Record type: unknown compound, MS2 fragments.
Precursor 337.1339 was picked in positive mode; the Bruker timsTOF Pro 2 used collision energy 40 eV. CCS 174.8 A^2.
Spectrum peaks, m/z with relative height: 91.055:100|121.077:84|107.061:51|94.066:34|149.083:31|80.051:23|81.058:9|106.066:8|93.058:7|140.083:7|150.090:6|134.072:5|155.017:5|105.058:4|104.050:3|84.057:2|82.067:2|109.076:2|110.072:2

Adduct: [M+H]+
Neutral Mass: 336.1256
Precursor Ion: C15H21N4O3S+
Fragments: 149.083 C7H9N4+; 121.077 C7H9N2+; 107.061 C6H7N2+; 91.055 C7H7+; 80.051 C5H6N+
Formula: C15H20N4O3S
Rdbe: 8
Groups: methoxy, sulfonamide, benzene ring, pyrrolidine
Smiles: COC1CN(S(=O)(=O)c2ccccc2C)CC1c1cn(C)nn1
